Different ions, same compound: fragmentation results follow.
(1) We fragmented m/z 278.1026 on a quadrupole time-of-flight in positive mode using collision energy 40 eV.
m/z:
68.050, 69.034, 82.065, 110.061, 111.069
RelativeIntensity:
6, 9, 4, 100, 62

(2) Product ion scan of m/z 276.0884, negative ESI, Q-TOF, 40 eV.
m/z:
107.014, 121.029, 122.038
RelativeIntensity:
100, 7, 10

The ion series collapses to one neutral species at 277.0953 from 278.1026 as [M+H]+, 277.0957 from 276.0884 as [M-H]-.
FORMULA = C14H15NO5
FRAGMENTS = from the [M+H]+ precursor, 111.069 C6H9NO+, 110.061 C6H8NO+, 82.065 C5H8N+, 68.050 C4H6N+
SMILES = COc1cc(C(=O)O)ccc1OCc1nc(C)c(C)o1
NAME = 4-[(4,5-dimethyl-1,3-oxazol-2-yl)methoxy]-3-methoxybenzoic acid
